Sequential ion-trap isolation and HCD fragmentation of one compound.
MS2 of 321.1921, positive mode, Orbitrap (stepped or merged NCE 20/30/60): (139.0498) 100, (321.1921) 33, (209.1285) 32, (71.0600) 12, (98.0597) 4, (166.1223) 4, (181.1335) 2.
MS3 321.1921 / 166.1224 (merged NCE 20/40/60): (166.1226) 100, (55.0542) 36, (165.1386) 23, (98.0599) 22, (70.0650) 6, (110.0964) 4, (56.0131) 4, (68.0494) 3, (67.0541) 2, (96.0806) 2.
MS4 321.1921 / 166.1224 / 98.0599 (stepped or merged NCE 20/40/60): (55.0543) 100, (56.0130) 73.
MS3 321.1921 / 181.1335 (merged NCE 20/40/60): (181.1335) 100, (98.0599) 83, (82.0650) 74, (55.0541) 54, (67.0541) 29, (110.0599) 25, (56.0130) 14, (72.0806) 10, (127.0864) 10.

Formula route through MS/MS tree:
C16H25N4O3+, minus C6H9N3O2 gives C10H16NO+, minus C5H8 gives C5H8NO+
C16H25N4O3+, minus C6H8N2O2 gives C10H17N2O+
adduct: [M+H]+
formula: C16H24N4O3
smiles: COc1nn(C)cc1C(=O)N1CCC(C(=O)N2CCCC2)CC1
